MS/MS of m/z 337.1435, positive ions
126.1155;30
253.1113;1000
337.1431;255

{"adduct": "[M+H]+", "candidate_formulas": "C16H21ClN4O2 (+2.7 ppm), C15H29O2PS2 (+4.7 ppm), C19H17FN4O (-7.2 ppm); 63 CHNOPSFCl formulas within 10 ppm", "formula": "C16H21ClN4O2", "name": "1-[2-(2-chlorophenoxy)ethyl]-4-[(5-methyl-1,3,4-oxadiazol-2-yl)methyl]piperazine", "smiles": "n1nc(CN2CCN(CCOc3ccccc3Cl)CC2)oc1C", "instrument": "Bruker timsTOF Pro 2", "collision_energy": "20 eV", "ccs": "175.0"}
